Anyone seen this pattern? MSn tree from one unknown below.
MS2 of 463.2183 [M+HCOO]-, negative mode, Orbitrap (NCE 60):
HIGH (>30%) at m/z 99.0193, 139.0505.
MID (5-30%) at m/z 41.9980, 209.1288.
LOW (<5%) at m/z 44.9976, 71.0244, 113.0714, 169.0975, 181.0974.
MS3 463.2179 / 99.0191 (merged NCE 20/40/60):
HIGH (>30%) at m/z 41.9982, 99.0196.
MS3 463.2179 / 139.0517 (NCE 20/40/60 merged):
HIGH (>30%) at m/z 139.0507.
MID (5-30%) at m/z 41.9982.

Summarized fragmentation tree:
C22H31N4O7-, minus C19H28N2O5 gives C3H3N2O2-
C22H31N4O7-, minus C16H24N2O5 gives C6H7N2O2-
1. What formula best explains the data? C21H30N4O5
2. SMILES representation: CC(C)CC(NC(=O)C1CCCN1C(=O)OCc1ccccc1)C(=O)NCC(N)=O
3. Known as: Z-Pro-leu-gly-NH2
